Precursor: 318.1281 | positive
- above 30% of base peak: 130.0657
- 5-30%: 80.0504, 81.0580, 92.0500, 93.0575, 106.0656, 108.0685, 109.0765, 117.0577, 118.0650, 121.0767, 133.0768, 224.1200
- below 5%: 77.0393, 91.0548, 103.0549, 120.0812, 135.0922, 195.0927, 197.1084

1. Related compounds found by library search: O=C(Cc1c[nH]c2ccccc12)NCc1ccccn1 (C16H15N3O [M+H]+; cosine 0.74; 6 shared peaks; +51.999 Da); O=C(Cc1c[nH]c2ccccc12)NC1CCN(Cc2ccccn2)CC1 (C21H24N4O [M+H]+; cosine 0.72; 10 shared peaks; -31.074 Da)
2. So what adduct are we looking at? [M+H]+
3. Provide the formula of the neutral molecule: C16H19N3O2S
4. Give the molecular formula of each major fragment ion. 130.0657 C9H8N+; 109.0765 C6H9N2+; 92.0500 C6H6N+
5. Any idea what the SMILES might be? S(C)(=O)(=O)N1CCN(c2cc(C)ccn2)Cc2ccccc21
6. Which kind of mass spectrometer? Bruker timsTOF Pro 2
7. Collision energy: 60 eV
8. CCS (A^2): 164.4
